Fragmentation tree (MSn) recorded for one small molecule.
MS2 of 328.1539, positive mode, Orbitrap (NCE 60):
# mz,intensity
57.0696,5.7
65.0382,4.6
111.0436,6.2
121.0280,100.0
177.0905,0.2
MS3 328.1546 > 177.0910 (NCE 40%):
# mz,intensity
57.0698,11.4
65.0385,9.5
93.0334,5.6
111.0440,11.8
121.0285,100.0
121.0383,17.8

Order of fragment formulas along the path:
C19H22NO4+ -(C8H9NO2)-> C11H13O2+
What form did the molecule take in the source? [M+H]+. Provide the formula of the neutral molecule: C19H21NO4. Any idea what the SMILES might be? O=C(OC)c1ccccc1NC(=O)c1ccc(OCC(C)C)cc1.
